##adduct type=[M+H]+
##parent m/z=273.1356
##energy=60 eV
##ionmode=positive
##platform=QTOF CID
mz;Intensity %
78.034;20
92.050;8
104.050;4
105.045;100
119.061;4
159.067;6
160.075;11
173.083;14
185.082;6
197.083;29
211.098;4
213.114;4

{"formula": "C14H16N4O2", "smiles": "n1nc(-c2cccnc2)n2c1CCC(C(=O)OC)CC2"}
